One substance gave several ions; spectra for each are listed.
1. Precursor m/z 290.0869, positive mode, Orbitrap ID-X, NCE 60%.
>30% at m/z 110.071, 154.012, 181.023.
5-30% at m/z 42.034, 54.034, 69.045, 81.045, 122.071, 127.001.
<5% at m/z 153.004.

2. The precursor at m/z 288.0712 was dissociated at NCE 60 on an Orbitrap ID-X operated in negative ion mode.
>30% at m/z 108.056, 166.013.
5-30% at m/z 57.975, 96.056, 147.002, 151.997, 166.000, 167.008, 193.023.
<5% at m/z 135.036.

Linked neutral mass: 289.0796 from 290.0869 as [M+H]+, 289.0785 from 288.0712 as [M-H]-
Formula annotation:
C13H12FN5S
Major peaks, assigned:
from the [M+H]+ precursor, 181.023 C8H6FN2S+; 154.012 C7H5FNS+; 122.071 C6H8N3+; 110.071 C5H8N3+; 54.034 C3H4N+
Compound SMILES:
Cc1nc(C2CN(c3nc4cccc(F)c4s3)C2)n[nH]1
